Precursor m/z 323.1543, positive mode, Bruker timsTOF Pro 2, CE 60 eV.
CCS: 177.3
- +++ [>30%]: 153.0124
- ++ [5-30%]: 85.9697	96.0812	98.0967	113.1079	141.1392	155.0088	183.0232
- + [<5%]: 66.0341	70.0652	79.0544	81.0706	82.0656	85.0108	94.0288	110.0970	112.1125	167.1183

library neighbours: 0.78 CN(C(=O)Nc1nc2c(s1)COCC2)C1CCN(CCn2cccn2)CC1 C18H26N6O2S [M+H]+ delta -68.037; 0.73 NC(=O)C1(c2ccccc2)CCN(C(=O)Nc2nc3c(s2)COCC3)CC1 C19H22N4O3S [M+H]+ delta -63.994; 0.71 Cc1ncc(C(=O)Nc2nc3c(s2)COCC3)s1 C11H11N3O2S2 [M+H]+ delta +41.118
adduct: [M+H]+
formula: C15H22N4O2S
precursor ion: C15H23N4O2S+
smiles: CN1C2CCC1CN(C(=O)Nc1nc3c(s1)COCC3)CC2
